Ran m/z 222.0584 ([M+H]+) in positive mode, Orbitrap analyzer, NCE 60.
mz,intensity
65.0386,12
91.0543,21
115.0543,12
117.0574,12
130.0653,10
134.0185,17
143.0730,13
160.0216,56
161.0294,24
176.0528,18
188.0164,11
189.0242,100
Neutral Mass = 221.0510
Neutral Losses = CH2O2 (formic acid (or H2O + CO)) to 176.0528
Formula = C11H11NO2S
Groups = carboxylic acid; thiophene
Smiles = Cc1ccc(C)n1-c1ccsc1C(=O)O
